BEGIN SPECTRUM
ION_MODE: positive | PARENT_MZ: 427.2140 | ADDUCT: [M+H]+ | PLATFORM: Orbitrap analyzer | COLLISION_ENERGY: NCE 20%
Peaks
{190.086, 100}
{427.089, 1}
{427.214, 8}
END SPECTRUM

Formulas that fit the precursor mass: C23H27FN4O3 (0.0 ppm), C16H27FN10OS (-1.6 ppm), C18H30F4N4OS (-2.2 ppm), C18H36ClN2O5P (+4.0 ppm); 57 CHNOPSFCl formulas within 5 ppm
Which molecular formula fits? C23H27FN4O3
Elucidated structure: O=C(c1ccc(N2CCOCC2)cc1)N1CC2CCCC2(COc2ncc(F)cn2)C1
